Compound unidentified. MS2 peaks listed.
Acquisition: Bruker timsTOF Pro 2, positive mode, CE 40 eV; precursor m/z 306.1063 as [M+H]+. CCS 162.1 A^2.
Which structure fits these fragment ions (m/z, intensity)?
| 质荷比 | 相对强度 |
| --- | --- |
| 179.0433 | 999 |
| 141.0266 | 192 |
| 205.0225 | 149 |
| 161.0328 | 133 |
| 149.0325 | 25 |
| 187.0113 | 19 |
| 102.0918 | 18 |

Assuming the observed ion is [M+H]+, M is 306.1063 - 1.0073 = 305.0990 Da.
Accurate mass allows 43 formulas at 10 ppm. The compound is C12H14F3N3O3 (+1.0 ppm, 6 rings plus double bonds).
Fragment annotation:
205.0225 C7H4F3N2O2+, loss of C5H11NO
179.0433 C6H6F3N2O+, loss of C6H9NO2
161.0328 C6H4F3N2+, loss of C6H11NO3
Substructures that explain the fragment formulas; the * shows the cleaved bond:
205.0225 *C(=O)Nc1cc(C(F)(F)F)c[nH]c1=O
179.0433 *Nc1cc(C(F)(F)F)c[nH]c1=O
Which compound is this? 1-[2-oxo-5-(trifluoromethyl)-1,2-dihydropyridin-3-yl]-3-[(oxolan-3-yl)methyl]urea, C12H14F3N3O3, SMILES O=C(NCC1CCOC1)Nc1cc(C(F)(F)F)c[nH]c1=O.
